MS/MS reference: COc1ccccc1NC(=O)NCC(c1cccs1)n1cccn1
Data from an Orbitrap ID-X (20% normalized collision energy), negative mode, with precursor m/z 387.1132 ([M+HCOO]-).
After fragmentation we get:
m/z|I|annotation
41.998|265|CNO-
44.998|1000|
122.060|73|
165.066|151|
341.106|34|
